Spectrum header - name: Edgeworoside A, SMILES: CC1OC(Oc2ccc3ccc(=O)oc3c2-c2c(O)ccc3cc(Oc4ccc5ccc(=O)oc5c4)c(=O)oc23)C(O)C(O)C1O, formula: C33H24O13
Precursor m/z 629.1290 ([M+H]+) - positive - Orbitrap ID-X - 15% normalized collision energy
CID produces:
<peaks>
85.028(3) C4H5O2+
129.054(8) C6H9O3+
483.071(100) C27H15O9+
</peaks>
